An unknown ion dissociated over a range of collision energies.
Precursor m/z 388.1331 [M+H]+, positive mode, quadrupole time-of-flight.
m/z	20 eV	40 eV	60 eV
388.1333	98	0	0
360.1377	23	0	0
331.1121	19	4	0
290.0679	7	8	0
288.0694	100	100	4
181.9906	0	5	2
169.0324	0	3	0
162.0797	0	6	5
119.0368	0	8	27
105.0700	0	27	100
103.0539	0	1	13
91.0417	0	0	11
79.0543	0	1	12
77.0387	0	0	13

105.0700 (C8H9+) becomes the base peak at high energy, while 288.0694 (C15H14NO3S+) holds that role at low energy.
Which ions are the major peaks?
360.1377 C18H22N3O3S+; 331.1121 C17H19N2O3S+; 288.0694 C15H14NO3S+; 119.0368 C7H5NO+; 105.0700 C8H9+; 103.0539 C8H7+; 91.0417 C6H5N+; 79.0543 C6H7+
Neutral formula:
C19H21N3O4S
Enter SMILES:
c1(C)ccc(C)c(S(=O)(=O)Nc2ccc(C(=O)N3CCNC(=O)C3)cc2)c1
